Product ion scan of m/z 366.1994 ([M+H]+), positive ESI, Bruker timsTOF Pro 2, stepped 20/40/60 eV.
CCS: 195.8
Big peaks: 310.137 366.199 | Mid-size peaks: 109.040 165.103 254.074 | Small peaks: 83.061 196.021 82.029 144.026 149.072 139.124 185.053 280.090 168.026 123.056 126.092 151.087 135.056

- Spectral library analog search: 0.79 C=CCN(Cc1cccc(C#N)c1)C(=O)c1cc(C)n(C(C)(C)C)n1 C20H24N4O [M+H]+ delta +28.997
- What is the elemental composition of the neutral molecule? C19H25F2N3O2
- Fragment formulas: 310.137 C15H18F2N3O2+; 254.074 C11H10F2N3O2+; 165.103 C9H13N2O+; 109.040 C5H5N2O+; 83.061 C4H7N2+
- Which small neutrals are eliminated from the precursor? C4H8 (butene) to 310.137
- Compound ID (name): N-[4-(tert-butoxy)-3,5-difluorophenyl]-3-tert-butyl-1-methyl-1H-pyrazole-4-carboxamide
- Suggested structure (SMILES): Cn1cc(C(=O)Nc2cc(F)c(OC(C)(C)C)c(F)c2)c(C(C)(C)C)n1
